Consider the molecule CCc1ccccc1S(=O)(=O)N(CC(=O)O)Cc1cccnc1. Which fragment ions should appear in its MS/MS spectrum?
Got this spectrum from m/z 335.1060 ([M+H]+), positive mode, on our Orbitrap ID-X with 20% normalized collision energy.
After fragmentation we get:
s (over 30%) | 335.106
m (5 to 30%) | 121.076, 92.049
